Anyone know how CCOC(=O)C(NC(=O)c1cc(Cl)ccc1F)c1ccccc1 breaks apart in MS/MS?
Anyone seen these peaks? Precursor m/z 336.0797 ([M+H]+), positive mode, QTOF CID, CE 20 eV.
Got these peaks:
|m/e|Relative|label|
|---|---|---|
|91.0540|6|C7H7+|
|107.0494|5|C7H7O+|
|135.0442|11|C8H7O2+|
|135.0811|7||
|156.9856|29|C7H3ClFO+|
|163.0760|21||
|262.0436|100|C14H10ClFNO+|
Ion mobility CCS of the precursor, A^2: 173.3
